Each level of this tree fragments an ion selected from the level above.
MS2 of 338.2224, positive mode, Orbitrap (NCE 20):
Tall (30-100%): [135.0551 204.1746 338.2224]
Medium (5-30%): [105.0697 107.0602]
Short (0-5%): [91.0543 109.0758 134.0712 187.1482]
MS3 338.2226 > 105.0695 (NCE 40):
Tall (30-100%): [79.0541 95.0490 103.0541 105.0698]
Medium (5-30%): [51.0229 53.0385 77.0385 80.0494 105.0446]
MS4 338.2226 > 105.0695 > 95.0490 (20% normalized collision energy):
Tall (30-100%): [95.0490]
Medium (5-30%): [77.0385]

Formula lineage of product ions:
C21H28N3O+ -(C13H19N3O)-> C8H9+
What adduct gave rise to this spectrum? [M+H]+
Suggest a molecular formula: C21H27N3O
Structure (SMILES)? O=C(NCC1(Cc2ccccc2)CCCCC1)C1CC1c1c[nH]cn1
Molecule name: rac-(1R,2R)-N-[(1-benzylcyclohexyl)methyl]-2-(1H-imidazol-4-yl)cyclopropane-1-carboxamide
